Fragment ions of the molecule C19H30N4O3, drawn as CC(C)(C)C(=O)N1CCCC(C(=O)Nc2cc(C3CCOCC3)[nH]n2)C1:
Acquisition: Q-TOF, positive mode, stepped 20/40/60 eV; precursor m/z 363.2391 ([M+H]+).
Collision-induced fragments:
- > 30 %: 196.134 [C11H18NO2+]
- 5–30 %: 363.240 [C19H31N4O3+],168.139 [C10H18NO+],168.114 [C8H14N3O+]
- ≤ 5 %: 261.172 [C14H21N4O+],112.077 [C6H10NO+],84.082 [C5H10N+]
CCS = 187.5
